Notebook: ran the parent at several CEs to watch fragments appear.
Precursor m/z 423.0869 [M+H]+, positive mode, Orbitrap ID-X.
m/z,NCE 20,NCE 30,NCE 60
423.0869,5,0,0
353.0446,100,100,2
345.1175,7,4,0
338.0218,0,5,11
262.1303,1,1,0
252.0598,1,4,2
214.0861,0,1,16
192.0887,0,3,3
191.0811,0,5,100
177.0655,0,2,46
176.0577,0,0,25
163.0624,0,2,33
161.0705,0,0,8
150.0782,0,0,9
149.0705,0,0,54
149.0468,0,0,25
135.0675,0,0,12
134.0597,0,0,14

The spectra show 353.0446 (C16H15Cl2N2O3+) as the strongest signal at low energy, with 191.0811 (C10H11N2O2+) taking its place at high energy.
{"fragments": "353.0446 C16H15Cl2N2O3+; 214.0861 C13H12NO2+; 191.0811 C10H11N2O2+; 177.0655 C9H9N2O2+; 176.0577 C9H8N2O2+; 149.0705 C8H9N2O+; 134.0597 C8H8NO+", "formula": "C20H20Cl2N2O4", "smiles": "CN1C(=O)C(C)(C)COc2cc(NC(=O)COc3ccc(Cl)cc3Cl)ccc21"}
